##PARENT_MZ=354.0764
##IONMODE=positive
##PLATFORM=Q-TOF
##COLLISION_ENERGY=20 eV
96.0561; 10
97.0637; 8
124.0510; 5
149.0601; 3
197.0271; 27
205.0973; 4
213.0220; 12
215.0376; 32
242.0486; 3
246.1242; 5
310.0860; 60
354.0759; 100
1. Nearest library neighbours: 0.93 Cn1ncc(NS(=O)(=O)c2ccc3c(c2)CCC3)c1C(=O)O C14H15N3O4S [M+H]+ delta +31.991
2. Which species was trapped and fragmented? [M+H]+
3. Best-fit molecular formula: C14H15N3O6S
4. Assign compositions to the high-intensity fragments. 310.0860 C13H16N3O4S+, 215.0376 C9H11O4S+, 197.0271 C9H9O3S+
5. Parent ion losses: CO2 (carbon dioxide) to 310.0860
6. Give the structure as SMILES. C1COc2ccc(S(=O)(=O)Nc3cnn(C)c3C(=O)O)cc2OC1
